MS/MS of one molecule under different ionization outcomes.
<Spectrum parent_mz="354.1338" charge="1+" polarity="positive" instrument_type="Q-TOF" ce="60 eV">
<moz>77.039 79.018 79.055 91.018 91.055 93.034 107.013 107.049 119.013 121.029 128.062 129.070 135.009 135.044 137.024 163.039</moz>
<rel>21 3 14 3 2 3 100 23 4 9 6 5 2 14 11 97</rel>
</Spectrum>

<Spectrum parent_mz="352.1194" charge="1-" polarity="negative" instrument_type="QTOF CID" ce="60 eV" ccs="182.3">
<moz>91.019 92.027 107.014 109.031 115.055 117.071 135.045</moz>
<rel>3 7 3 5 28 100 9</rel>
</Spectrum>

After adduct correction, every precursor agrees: 353.1265 from 354.1338 as [M+H]+; 353.1267 from 352.1194 as [M-H]-.
What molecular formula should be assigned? C20H19NO5. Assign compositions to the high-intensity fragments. from the [M+H]+ precursor, 163.039 C9H7O3+, 135.044 C8H7O2+, 107.049 C7H7O+, 107.013 C6H3O2+, 77.039 C6H5+. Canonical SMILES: O=C(O)C1CN(C(=O)c2cccc3c2OCCO3)CC1c1ccccc1.
